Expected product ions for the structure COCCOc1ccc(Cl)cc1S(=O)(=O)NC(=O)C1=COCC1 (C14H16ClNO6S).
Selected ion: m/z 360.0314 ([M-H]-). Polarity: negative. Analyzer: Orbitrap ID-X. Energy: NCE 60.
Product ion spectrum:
{"mz": [41.998,68.998,69.035,77.966,126.996,141.983,187.958,205.968],
 "rel": [17.3,13.3,22.6,6.9,34.7,100.0,37.1,37.9]}
